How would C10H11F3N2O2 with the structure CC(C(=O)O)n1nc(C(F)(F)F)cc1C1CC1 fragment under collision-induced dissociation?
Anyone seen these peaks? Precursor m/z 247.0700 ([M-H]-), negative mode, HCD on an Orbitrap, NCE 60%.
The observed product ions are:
177.0638(12) [C7H8F3N2-], 175.0482(100) [C7H6F3N2-], 161.0326(11) [C6H4F3N2-], 155.0420(11) [C7H5F2N2-], 127.0360(31), 109.0454(4), 107.0298(85), 68.9953(81) [CF3-]
